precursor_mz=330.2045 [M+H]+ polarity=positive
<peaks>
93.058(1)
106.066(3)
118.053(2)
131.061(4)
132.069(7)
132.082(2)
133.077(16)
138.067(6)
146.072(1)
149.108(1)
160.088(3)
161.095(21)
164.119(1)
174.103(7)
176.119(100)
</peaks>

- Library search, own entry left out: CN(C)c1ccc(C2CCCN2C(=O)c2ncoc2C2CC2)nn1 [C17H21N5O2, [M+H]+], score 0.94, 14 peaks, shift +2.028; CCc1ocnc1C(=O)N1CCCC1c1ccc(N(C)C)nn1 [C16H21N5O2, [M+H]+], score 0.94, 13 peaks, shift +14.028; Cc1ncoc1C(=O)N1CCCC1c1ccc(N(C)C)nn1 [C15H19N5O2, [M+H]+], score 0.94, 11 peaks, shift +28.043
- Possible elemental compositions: C16H23N7O (+2.5 ppm), C15H28ClN5O (-3.1 ppm), C11H23F4N7 (+6.4 ppm), C15H27N3O5 (+6.5 ppm), C13H29F2N3O2S (+7.2 ppm); 23 CHNOPSFCl formulas within 10 ppm
- Which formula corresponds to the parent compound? C16H23N7O
- How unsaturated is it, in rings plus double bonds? 9
- Detected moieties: amide; pyrrolidine
- Structure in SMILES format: CCn1nc(C)c(C(=O)N2CCCC2c2ccc(N(C)C)nn2)n1
- Name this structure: 6-[1-(2-ethyl-5-methyl-2H-1,2,3-triazole-4-carbonyl)pyrrolidin-2-yl]-N,N-dimethylpyridazin-3-amine
- MS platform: Bruker timsTOF Pro 2
- CE: 40 eV
- Collision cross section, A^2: 183.1
